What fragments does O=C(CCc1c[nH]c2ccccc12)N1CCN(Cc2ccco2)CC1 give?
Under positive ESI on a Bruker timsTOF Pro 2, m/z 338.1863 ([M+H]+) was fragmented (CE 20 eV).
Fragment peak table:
210.092 : 100 C14H12NO+, 338.187 : 87 C20H24N3O2+, 81.034 : 48 C5H5O+, 87.092 : 45 C4H11N2+, 184.076 : 27 C12H10NO+, 270.161 : 24 C16H20N3O+
